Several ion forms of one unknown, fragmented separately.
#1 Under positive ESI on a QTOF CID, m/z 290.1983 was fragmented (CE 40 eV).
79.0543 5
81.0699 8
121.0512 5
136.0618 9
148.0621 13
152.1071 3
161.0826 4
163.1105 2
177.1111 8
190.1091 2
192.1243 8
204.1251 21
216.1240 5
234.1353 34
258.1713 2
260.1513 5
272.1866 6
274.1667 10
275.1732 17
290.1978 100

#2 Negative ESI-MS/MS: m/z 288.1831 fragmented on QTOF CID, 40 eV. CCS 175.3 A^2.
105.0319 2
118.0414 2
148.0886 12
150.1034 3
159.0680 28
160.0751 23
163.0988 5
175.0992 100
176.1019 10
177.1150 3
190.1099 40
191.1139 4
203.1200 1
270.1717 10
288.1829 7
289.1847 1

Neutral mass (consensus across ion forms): 289.1910 from 290.1983 as [M+H]+, 289.1904 from 288.1831 as [M-H]-
1. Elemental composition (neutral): C15H23N5O
2. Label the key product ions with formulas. from the [M-H]- precursor, 270.1717 C15H20N5-, 190.1099 C9H12N5-, 175.0992 C9H11N4-, 163.0988 C8H11N4-, 159.0680 C8H7N4-
3. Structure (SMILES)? n1nc(C(C)(C)C)n2nc(NCC3CCC(O)C3)ccc12
4. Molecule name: 3-[({3-tert-butyl-[1,2,4]triazolo[4,3-b]pyridazin-6-yl}amino)methyl]cyclopentan-1-ol
